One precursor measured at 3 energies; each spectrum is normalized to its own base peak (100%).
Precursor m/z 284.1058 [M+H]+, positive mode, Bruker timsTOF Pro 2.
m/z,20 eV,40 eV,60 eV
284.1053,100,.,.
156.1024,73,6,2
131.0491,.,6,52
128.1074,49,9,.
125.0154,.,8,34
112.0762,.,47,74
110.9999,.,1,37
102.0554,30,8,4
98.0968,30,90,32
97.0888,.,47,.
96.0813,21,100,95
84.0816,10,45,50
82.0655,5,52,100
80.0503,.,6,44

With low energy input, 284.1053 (C14H19ClNO3+) is the prominent product ion; with high energy input, 82.0655 (C5H8N+) is.
- Which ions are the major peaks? 156.1024 C8H14NO2+, 131.0491 C9H7O+, 128.1074 C7H14NO+, 125.0154 C7H6Cl+, 112.0762 C6H10NO+, 110.9999 C6H4Cl+, 102.0554 C4H8NO2+, 98.0968 C6H12N+
- Predicted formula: C14H18ClNO3
- In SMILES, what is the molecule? COCC(=O)N1CCC(Oc2ccccc2Cl)CC1
